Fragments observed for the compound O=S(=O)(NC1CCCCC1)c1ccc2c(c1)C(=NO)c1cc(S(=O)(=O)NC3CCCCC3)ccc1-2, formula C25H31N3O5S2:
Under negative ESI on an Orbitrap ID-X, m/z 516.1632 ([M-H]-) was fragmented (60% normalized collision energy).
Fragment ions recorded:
516.1608 <14> C25H30N3O5S2-
386.0925 <6>
354.1026 <100>
342.1027 <16>
337.1001 <4> C19H17N2O2S-
290.1415 <4>
287.9961 <6>
273.1390 <5>
244.0066 <19>
196.0399 <8>
64.9700 <4> HO2S-
63.9622 <9> O2S-
